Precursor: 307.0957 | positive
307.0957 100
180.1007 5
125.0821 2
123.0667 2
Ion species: [M+H]+. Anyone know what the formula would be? C14H15ClN4O2. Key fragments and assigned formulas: 180.1007 C8H12N4O+. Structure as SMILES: CC(Oc1cccc(Cl)c1)C(=O)N1CCn2cnnc2C1. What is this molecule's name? 2-(3-CHLOROPHENOXY)-1-{5H,6H,7H,8H-[1,2,4]TRIAZOLO[4,3-A]PYRAZIN-7-YL}PROPAN-1-ONE. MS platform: Orbitrap ID-X. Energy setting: 15% (normalized).
